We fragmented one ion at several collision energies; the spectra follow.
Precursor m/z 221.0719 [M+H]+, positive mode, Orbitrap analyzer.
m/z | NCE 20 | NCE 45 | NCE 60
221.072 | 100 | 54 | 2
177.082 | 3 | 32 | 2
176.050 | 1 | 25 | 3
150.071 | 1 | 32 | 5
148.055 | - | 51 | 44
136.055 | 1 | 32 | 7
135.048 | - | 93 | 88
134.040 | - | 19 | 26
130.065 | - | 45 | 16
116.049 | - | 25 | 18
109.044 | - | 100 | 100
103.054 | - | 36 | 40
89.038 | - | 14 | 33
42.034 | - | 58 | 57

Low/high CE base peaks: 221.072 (C11H10FN2O2+) / 109.044 (C7H6F+).
fragments: 177.082 C10H10FN2+, 109.044 C7H6F+
formula: C11H9FN2O2
smiles: Cn1cc(-c2ccc(F)c(C(=O)O)c2)cn1
